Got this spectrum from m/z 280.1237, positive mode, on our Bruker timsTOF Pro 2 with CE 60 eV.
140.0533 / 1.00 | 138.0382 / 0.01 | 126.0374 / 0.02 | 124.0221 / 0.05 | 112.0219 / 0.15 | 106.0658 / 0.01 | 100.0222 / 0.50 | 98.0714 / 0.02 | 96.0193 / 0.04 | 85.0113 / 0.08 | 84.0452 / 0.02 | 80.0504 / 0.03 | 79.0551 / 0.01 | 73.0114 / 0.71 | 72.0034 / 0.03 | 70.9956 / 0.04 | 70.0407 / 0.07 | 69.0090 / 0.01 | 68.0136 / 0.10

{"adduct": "[M+H]+", "candidate_formulas": "C9H15F6N3 (-2.1 ppm), C12H17N5OS (+3.7 ppm), C14H18ClN3O (+9.3 ppm); 22 CHNOPSFCl formulas within 10 ppm", "formula": "C12H17N5OS", "fragments": "140.0533 C7H10NS+; 124.0221 C6H6NS+; 100.0222 C4H6NS+; 96.0193 C3H2N3O+; 70.0407 C2H4N3+", "groups": "amide, thiazole", "smiles": "CCn1nncc1C(=O)NC(C)(C)c1ncc(C)s1"}
